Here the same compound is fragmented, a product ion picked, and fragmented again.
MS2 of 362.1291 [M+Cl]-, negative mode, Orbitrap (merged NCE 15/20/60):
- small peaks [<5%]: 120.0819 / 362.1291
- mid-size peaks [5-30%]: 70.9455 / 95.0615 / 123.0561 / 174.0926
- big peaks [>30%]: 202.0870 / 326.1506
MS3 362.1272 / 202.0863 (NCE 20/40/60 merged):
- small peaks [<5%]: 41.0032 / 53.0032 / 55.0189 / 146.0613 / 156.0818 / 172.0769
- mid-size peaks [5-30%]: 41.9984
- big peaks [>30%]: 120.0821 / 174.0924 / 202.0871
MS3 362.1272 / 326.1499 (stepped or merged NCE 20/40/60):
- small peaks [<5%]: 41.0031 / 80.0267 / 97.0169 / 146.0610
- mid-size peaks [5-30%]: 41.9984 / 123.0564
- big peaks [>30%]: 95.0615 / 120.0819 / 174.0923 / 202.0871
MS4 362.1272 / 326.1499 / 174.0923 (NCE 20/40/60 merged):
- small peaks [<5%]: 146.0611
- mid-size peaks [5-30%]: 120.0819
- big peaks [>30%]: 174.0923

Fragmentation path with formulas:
C18H21ClN3O3-, minus C6H9ClN2O gives C12H12NO2-
C18H21ClN3O3-, minus ClH gives C18H20N3O3-, minus C7H8N2O2 gives C11H12NO-
1. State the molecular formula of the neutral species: C18H21N3O3
2. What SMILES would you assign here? CC(=NNC(=O)CCC(=O)Nc1ccc(C)c(C)c1)c1ccco1
